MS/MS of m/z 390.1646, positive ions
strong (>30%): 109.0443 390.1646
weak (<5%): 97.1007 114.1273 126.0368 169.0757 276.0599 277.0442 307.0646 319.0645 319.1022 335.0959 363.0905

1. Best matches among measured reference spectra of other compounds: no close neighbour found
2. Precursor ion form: [M+H]+
3. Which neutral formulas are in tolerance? C20H24FN3O2S (0.0 ppm), C13H24N7O5P (-0.8 ppm), C22H25ClFNO2 (+4.0 ppm); 51 CHNOPSFCl formulas within 5 ppm
4. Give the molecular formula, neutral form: C20H24FN3O2S
5. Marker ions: 109.0443 = fluorobenzyl
6. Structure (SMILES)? O=C(Cc1cc(=O)nc(SCc2ccc(F)cc2)[nH]1)NCC1CCCCC1
7. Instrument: Orbitrap ID-X
8. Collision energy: 20% (normalized)
